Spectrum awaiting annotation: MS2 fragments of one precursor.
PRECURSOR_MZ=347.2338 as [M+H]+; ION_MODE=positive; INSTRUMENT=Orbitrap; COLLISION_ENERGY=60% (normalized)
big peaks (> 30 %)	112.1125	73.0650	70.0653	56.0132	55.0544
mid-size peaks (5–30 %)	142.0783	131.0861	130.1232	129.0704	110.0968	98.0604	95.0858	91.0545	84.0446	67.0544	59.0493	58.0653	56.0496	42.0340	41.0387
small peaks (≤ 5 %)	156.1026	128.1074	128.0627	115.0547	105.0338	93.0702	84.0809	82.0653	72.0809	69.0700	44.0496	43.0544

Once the [M+H]+ adduct is accounted for, M = 347.2338 - 1.0073 = 346.2265 Da.
For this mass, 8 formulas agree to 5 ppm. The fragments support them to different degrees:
C13H30N8OS +0.6 ppm, 91%
C17H31FN2O4 -0.8 ppm, 87%
C20H30N2O3 +2.5 ppm, 100%
Result: C20H30N2O3 explains the most MS/MS signal at +2.5 ppm, RDBE 7.
Going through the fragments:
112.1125 C7H14N+, loss of C13H17NO3
73.0650 C4H9O+, loss of C16H22N2O2
70.0653 C4H8N+, loss of C16H23NO3
56.0132 C2H2NO+, loss of C18H29NO2
55.0544 C4H7+, loss of C16H24N2O3
The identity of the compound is CC1CN(C(=O)NCC2(c3ccccc3)CCOCC2)CC(C)(C)O1, formula C20H30N2O3.
